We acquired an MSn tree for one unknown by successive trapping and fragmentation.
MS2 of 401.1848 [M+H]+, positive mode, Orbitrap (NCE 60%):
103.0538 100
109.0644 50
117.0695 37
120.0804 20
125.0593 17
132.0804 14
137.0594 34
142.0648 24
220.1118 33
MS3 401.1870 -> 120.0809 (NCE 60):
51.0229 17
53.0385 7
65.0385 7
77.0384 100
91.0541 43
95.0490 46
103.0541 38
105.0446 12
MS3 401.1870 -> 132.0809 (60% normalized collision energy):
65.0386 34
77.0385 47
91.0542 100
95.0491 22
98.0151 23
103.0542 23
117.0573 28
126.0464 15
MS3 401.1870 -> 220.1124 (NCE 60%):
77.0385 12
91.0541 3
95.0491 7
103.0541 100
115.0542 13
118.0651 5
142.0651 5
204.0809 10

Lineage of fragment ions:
C25H25N2O3+ -(C17H15NO3)-> C8H10N+
C25H25N2O3+ -(C16H15NO3)-> C9H10N+
C25H25N2O3+ -(C9H11NO3)-> C16H14N+
1. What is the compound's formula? C25H24N2O3
2. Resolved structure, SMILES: c1(C(CNC(=O)COc2ccc(OC)cc2)c2c[nH]c3ccccc23)ccccc1
